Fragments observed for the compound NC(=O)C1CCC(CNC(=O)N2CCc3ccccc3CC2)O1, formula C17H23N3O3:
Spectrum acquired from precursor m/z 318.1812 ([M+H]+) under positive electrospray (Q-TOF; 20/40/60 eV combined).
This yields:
moz:318.182; relInt:45; ion:C17H24N3O3+ / moz:174.092; relInt:38; ion:C11H12NO+ / moz:171.077; relInt:29; ion:C7H11N2O3+ / moz:148.112; relInt:100; ion:C10H14N+ / moz:131.086; relInt:72; ion:C10H11+ / moz:129.070; relInt:13; ion:C10H9+ / moz:127.087; relInt:9; ion:C6H11N2O+ / moz:126.055; relInt:16; ion:C6H8NO2+ / moz:119.085; relInt:16; ion:C9H11+ / moz:116.062; relInt:15; ion:C9H8+ / moz:115.055; relInt:7; ion:C9H7+ / moz:98.060; relInt:6; ion:C5H8NO+ / moz:91.055; relInt:53; ion:C7H7+
CCS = 173.9
